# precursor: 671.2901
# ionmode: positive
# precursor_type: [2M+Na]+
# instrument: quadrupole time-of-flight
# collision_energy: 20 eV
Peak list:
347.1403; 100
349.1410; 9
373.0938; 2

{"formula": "C16H24N2O3S"}
